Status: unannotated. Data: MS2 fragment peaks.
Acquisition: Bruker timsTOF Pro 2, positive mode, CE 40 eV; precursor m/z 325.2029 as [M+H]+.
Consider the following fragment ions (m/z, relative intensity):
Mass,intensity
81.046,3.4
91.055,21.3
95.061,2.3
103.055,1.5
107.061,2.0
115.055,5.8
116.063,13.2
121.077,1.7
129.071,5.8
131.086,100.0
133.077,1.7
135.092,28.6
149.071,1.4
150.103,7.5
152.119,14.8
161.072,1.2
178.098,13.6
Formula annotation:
C19H24N4O
Give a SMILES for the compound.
O=C(NCc1ccc(C2CC2)cc1)N1CCC(c2ccn[nH]2)CC1
Structure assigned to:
N-[(4-cyclopropylphenyl)methyl]-4-(1H-pyrazol-5-yl)piperidine-1-carboxamide
